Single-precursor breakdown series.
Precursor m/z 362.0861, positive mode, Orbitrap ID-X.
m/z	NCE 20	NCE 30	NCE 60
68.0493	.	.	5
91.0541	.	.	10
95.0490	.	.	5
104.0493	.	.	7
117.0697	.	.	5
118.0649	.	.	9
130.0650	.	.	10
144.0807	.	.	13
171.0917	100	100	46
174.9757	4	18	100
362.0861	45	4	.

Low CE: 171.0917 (C11H11N2+) most intense. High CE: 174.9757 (C7H2ClF2O+) most intense.
Adduct: [M+H]+
Fragments: 174.9757 C7H2ClF2O+, 171.0917 C11H11N2+
Formula: C18H14ClF2N3O
Smiles: O=C(NCCc1ccn(-c2ccccc2)n1)c1cc(F)c(F)cc1Cl
